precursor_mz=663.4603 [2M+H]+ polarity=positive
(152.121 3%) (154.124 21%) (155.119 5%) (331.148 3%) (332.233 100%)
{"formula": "C19H29N3O2", "fragments": "332.233 C19H30N3O2+, 155.119 C8H15N2O+, 154.124 C9H16NO+", "smiles": "CN(C)Cc1cccc(NC(=O)C2COCCN2CC2CCC2)c1", "instrument": "Bruker timsTOF Pro 2", "collision_energy": "40 eV", "ccs": "264.1"}
